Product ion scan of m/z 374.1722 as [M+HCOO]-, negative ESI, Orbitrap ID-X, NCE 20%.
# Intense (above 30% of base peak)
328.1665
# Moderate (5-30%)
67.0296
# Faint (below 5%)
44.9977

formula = C18H23N3O3
smiles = Cc1ccccc1CNC1CC(Cn2cc(C(=O)O)cn2)CC1O
